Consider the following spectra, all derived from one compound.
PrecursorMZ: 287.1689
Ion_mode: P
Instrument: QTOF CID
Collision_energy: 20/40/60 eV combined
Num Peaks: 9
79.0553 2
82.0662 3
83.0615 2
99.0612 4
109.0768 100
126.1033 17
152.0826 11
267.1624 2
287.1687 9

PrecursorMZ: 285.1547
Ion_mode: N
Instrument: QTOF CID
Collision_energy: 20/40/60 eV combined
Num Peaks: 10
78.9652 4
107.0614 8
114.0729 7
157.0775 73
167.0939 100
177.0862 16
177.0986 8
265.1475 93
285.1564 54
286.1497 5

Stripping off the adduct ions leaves 286.1616 from 287.1689 as [M+H]+, 286.1620 from 285.1547 as [M-H]-.
FORMULA	C13H20F2N4O
FRAGMENTS	from the [M-H]- precursor, 265.1475 C13H18FN4O-, 177.0862 C7H11F2N2O-, 167.0939 C7H11N4O-, 114.0729 C6H9FN-, 107.0614 C6H7N2-
SMILES	Cn1cc(CCNC(=O)NC2CCC(F)(F)CC2)cn1
